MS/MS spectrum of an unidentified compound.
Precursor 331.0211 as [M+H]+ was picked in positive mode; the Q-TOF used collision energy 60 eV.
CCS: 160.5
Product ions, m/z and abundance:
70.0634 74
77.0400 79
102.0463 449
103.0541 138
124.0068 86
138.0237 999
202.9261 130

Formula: C13H16BrClN2O
Smiles: NC1CCN(C(=O)CCc2cc(Cl)ccc2Br)C1
